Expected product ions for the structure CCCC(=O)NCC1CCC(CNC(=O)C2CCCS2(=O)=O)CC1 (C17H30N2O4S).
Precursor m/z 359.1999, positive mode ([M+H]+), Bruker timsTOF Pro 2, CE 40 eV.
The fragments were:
#Peak m/z	I(rel)
67.055	13
88.076	11
109.102	100
126.128	28
147.012	16
164.038	38
176.038	9
289.159	15
